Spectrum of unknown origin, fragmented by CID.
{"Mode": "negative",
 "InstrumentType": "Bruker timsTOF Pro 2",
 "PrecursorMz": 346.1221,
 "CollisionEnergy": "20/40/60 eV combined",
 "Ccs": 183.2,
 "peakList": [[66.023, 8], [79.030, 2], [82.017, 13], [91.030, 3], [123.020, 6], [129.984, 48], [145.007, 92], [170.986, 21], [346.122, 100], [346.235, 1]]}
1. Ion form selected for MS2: [M-H]-
2. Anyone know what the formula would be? C17H21N3O3S
3. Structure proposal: CC(NC(=O)CS(=O)(=O)c1ncc[nH]1)c1ccc2c(c1)CCCC2
